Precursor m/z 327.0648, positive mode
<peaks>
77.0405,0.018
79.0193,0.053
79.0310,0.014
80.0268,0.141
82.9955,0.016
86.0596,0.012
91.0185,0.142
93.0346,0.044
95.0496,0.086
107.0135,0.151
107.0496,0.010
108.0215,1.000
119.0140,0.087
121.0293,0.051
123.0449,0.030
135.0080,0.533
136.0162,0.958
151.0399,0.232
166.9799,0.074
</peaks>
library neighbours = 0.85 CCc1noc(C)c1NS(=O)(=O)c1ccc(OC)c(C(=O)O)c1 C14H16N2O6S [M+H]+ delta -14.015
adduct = [M+H]+
neutral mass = 326.0573
candidate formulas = C13H14N2O6S (+0.8 ppm), C10H18ClF3O4S (+2.7 ppm), C11H19O7PS (-4.3 ppm), C17H6N6O2 (+7.1 ppm); 103 CHNOPSFCl formulas within 10 ppm
formula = C13H14N2O6S
precursor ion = C13H15N2O6S+
fragments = 151.0399 C8H7O3+, 135.0080 C7H3O3+, 119.0140 C7H3O2+, 108.0215 C6H4O2+, 107.0135 C6H3O2+, 95.0496 C6H7O+, 91.0185 C6H3O+, 80.0268 C5H4O+
groups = ester; phenol; methoxy; sulfonamide; benzene ring
smiles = S(=O)(=O)(Nc1c(C)noc1C)c1ccc(O)c(C(=O)OC)c1
name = methyl 5-[(3,5-dimethyl-1,2-oxazol-4-yl)sulfamoyl]-2-hydroxybenzoate
instrument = Bruker timsTOF Pro 2
collision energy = 60 eV
ccs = 174.3
